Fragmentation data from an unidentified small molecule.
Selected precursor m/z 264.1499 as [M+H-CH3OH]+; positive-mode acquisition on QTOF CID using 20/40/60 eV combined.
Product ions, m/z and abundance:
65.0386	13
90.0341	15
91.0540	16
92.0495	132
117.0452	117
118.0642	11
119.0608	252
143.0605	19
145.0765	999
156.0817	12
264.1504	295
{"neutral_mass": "295.1685", "precursor_ion": "C17H18N3+", "fragments": "145.0765 C9H9N2+; 119.0608 C7H7N2+; 92.0495 C6H6N+", "formula": "C18H21N3O", "rdbe": "10", "groups": "methoxy, aniline nitrogen, benzene ring, pyridine, imidazole", "smiles": "COC(C)c1cccc(NCc2cn3c(C)cccc3n2)c1"}
